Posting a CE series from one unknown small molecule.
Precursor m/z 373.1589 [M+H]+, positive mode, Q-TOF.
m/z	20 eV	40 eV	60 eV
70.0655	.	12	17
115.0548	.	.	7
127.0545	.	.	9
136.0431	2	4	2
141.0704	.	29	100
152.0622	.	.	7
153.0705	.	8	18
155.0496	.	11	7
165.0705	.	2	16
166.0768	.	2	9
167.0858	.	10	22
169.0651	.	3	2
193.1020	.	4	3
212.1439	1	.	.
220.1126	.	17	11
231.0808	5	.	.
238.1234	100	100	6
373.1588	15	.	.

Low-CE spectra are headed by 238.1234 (C16H16NO+); high-CE spectra are headed by 141.0704 (C11H9+).
{"fragments": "238.1234 C16H16NO+; 220.1126 C16H14N+; 167.0858 C13H11+; 165.0705 C13H9+; 153.0705 C12H9+; 141.0704 C11H9+; 70.0655 C4H8N+", "formula": "C20H24N2O3S", "smiles": "O=C(NC1CCS(=O)(=O)C1)N1CCCC1Cc1cccc2ccccc12"}
